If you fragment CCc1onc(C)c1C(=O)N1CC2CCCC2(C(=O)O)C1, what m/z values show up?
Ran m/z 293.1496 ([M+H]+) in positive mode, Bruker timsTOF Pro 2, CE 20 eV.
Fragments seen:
Tall (> 30 %): m/z 138.0557, 247.1452, 293.1510
Medium (5–30 %): m/z 110.0972, 275.1406
Short (≤ 5 %): m/z 82.0300, 138.0925
Ion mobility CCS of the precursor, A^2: 165.8
